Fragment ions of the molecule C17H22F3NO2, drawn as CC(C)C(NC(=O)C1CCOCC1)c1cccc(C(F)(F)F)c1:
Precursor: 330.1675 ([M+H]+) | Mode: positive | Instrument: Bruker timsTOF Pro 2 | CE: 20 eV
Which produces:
201.0887	100	C11H12F3+
130.0865	67	C6H12NO2+
330.1681	48	C17H23F3NO2+
159.0418	48	C8H6F3+
113.0599	36	C6H9O2+
85.0648	20	C5H9O+
218.1153	6	C11H15F3N+
173.0573	6
